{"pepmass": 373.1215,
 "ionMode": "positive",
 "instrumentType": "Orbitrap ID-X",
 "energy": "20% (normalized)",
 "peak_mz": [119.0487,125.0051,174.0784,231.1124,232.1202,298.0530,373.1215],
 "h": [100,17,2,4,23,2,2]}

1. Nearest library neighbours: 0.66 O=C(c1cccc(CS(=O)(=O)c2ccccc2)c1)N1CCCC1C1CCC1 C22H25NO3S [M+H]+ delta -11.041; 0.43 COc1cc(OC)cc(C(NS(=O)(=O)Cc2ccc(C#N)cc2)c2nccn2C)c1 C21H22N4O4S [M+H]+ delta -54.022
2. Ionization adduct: [M+H]+
3. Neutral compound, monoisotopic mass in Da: 372.1144
4. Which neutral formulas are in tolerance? C19H20N2O4S (-0.4 ppm), C13H26Cl2N4O2S (-3.0 ppm), C20H21O5P (+4.2 ppm), C12H22F5O5P (+4.6 ppm); 68 CHNOPSFCl formulas within 5 ppm
5. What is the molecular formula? C19H20N2O4S
6. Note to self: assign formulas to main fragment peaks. 232.1202 C13H16N2O2+, 231.1124 C13H15N2O2+, 125.0051 C6H5OS+
7. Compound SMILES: COCCNc1oc(-c2ccccc2C)nc1S(=O)(=O)c1ccccc1
